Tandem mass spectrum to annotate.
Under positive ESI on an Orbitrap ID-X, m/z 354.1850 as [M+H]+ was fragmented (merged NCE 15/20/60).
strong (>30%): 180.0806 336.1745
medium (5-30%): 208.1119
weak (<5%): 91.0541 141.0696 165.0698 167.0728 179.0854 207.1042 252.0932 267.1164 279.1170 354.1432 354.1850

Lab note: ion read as [M+H]+, so M = 354.1850 - 1.0073 = 353.1777 Da.
23 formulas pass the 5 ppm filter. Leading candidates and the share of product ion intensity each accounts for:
C15H21F2N7O +0.4 ppm, 69%
C25H23NO -0.7 ppm, 100%
C12H22F3N7O2 -2.8 ppm, 92%
Chosen: C25H23NO. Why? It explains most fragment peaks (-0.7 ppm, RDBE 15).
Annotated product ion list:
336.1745 C25H22N+, loss of water (H2O)
208.1119 C15H14N+, loss of C10H10O
180.0806 C13H10N+, loss of C12H14O
141.0696 C11H9+, loss of C14H15NO
Explained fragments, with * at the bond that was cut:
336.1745 *C(c1ccc2ccccc2c1)(c1ccc2ccccc2c1)C1CCCN1
The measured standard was (R)-DI-2-NAPHTHYLPROLINOL (C25H23NO), SMILES OC(c1ccc2ccccc2c1)(c1ccc2ccccc2c1)C1CCCN1.
